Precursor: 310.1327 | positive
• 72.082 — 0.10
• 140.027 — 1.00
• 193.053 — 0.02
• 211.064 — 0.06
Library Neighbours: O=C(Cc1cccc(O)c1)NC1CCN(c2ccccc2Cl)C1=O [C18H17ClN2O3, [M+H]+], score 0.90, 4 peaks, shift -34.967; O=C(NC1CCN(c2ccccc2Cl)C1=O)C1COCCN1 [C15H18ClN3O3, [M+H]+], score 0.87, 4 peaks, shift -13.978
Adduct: [M+H]+
Candidate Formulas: C8H19F4N5OS (+2.5 ppm), C12H23NO6S (+2.6 ppm), C15H20ClN3O2 (+3.3 ppm), C10H21Cl2N7 (+6.1 ppm), C10H18ClF2N7 (-8.4 ppm); 35 CHNOPSFCl formulas within 10 ppm
Formula: C15H20ClN3O2
Fragments: 211.064 C10H12ClN2O+, 140.027 C7H7ClN+, 72.082 C4H10N+
Rdbe: 7
Smiles: CC(C)C(N)C(=O)NC1CCN(c2ccccc2Cl)C1=O
Instrument: Bruker timsTOF Pro 2
Collision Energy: 40 eV
Ccs: 171.5
